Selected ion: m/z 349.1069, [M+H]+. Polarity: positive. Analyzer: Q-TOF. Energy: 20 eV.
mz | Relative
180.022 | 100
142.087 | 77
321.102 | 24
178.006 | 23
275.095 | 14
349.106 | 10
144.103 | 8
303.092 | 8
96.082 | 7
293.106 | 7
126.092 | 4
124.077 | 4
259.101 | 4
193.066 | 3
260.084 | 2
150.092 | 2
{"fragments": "144.103 C7H14NO2+; 142.087 C7H12NO2+; 126.092 C7H12NO+; 124.077 C7H10NO+; 96.082 C6H10N+", "formula": "C16H17ClN4O3", "groups": "carboxylic acid; amide; benzene ring; piperidine; aryl chloride", "smiles": "CC1CN(C(=O)c2cn(-c3cccc(Cl)c3)nn2)CCC1C(=O)O"}
